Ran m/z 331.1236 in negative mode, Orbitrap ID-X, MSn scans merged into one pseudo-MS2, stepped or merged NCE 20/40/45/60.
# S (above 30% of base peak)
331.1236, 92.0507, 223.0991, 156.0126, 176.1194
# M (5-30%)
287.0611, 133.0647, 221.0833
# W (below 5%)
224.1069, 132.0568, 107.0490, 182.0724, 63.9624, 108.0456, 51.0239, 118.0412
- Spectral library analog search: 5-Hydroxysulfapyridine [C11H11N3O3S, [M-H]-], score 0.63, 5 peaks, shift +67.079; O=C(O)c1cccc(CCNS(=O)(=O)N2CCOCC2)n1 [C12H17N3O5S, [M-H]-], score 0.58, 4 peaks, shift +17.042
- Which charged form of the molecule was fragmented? [M-H]-
- Suggest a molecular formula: C16H20N4O2S
- Can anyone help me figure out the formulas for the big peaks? 176.1194 C10H14N3-, 156.0126 C6H6NO2S-, 92.0507 C6H6N-
- Can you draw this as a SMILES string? Cc1ccc(S(=O)(=O)Nc2ccc(N3CCCCC3)nc2)cn1
